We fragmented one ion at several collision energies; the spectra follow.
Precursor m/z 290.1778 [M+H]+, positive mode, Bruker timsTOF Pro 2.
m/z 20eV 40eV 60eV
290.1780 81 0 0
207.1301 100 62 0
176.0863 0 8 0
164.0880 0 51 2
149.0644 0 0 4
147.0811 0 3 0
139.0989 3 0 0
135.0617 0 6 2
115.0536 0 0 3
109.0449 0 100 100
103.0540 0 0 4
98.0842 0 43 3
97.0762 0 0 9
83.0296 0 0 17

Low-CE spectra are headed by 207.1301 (C12H16FN2+); high-CE spectra are headed by 109.0449 (C7H6F+).
Write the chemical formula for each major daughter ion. 207.1301 C12H16FN2+, 164.0880 C10H11FN+, 109.0449 C7H6F+, 98.0842 C5H10N2+. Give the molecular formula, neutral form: C15H20FN5. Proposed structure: Fc1cccc(CN2CCN(Cc3n[nH]c(C)n3)CC2)c1.
